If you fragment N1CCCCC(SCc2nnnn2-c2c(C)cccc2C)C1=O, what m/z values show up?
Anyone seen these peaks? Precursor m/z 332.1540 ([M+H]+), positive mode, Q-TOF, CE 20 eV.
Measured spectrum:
158.0638:100 191.0641:100 332.1542:83 159.0921:39 130.0686:20 161.1076:15 289.1366:12 101.0424:11
